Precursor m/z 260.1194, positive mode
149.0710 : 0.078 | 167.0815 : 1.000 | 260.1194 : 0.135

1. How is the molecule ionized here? [M+H]+
2. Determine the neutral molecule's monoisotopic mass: 259.1121
3. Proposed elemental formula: C14H14FN3O
4. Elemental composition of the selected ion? C14H15FN3O+
5. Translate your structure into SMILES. O=C(Nc1ccccc1F)c1cn2c(n1)CCCC2
6. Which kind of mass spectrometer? Orbitrap ID-X
7. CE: 20% (normalized)
